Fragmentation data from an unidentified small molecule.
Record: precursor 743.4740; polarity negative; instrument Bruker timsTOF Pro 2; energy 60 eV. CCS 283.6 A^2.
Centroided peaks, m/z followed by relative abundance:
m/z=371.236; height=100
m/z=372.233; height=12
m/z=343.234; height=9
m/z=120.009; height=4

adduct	[2M-H]-
neutral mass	372.2413
precursor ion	C44H63N4O6-
formula	C22H32N2O3
rdbe	8
groups	carboxylic acid, lactam, tertiary amine, benzene ring, piperidine
smiles	c1cc(CCC2CCN(C3CCCCN(CC(=O)O)C3=O)CC2)ccc1C
